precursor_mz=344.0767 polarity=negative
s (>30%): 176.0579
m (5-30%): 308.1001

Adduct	[M+Cl]-
Candidate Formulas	C12H15N5O5 (-0.1 ppm), C8H11F4N9 (-0.2 ppm), C10H17F2N5O2S (+0.6 ppm), C9H16FN5O6 (-3.8 ppm); 20 CHNOPSFCl formulas within 5 ppm
Formula	C12H15N5O5
Precursor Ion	C12H15ClN5O5-
Fragments	308.1001 C12H14N5O5-; 176.0579 C7H6N5O-
Neutral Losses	ClH (hydrogen chloride) to 308.1001
Class	Nucleosides, nucleotides, and analogues / Pyrrolopyrimidine nucleosides and nucleotides
Np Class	Carbohydrates / Nucleosides
Name	sangivamycin
Smiles	NC(=O)c1cn(C2OC(CO)C(O)C2O)c2ncnc(N)c12
Instrument	Orbitrap ID-X
Collision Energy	30% (normalized)
